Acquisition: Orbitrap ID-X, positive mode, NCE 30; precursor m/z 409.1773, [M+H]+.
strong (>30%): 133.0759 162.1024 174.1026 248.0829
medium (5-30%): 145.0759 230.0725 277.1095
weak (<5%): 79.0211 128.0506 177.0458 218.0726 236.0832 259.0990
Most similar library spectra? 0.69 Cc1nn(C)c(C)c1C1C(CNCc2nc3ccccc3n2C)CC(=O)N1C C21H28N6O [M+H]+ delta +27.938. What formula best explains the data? C21H21FN6O2. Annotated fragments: 277.1095 C13H14FN4O2+, 248.0829 C12H11FN3O2+, 230.0725 C12H9FN3O+, 174.1026 C10H12N3+, 162.1024 C9H12N3+, 145.0759 C9H9N2+, 133.0759 C8H9N2+. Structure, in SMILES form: O=C(NCc1ncccc1F)c1coc(CCNCCc2nc3ccccc3[nH]2)n1.
